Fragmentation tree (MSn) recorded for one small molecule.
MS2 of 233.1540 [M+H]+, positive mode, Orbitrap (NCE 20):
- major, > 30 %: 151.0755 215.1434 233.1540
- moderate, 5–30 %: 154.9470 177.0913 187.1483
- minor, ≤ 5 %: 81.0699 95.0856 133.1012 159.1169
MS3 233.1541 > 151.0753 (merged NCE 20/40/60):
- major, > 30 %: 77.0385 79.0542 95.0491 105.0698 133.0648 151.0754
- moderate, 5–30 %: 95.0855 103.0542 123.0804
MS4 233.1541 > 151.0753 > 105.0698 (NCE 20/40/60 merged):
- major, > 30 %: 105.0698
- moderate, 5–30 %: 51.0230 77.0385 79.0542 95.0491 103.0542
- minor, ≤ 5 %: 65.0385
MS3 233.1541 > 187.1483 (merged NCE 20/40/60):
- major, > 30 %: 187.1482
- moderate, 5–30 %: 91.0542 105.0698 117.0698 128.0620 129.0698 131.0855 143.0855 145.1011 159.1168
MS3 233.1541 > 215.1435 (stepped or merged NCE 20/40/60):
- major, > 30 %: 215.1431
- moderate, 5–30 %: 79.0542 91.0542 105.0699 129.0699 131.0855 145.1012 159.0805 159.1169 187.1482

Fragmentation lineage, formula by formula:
C15H21O2+ -(C6H10)-> C9H11O2+ -(CH2O2)-> C8H9+
C15H21O2+ -(CH2O2)-> C14H19+
C15H21O2+ -(H2O)-> C15H19O+
Formula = C15H20O2
Class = Terpene lactones
Np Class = Terpenoids > Sesquiterpenoids
Smiles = C=C1CCCC2(C)CC3OC(=O)C(C)=C3CC12
Name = Atractylenolide II
